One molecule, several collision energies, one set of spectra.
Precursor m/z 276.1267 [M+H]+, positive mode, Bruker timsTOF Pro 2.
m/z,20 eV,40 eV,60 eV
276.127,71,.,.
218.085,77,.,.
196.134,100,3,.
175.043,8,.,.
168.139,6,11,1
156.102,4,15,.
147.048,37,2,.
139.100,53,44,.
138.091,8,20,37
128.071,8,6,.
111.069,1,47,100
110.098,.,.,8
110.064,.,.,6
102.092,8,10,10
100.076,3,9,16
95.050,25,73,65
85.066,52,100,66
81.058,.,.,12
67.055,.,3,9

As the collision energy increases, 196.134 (C11H18NO2+) gives way to 111.069 (C6H9NO+) as the dominant ion.
Fragments: 218.085 C9H16NO3S+; 196.134 C11H18NO2+; 168.139 C10H18NO+; 156.102 C8H14NO2+; 147.048 C6H11O2S+; 139.100 C8H13NO+; 138.091 C8H12NO+; 111.069 C6H9NO+
Formula: C12H21NO4S
Smiles: CC1COCCN1C(=O)C1(S(C)(=O)=O)CCCC1
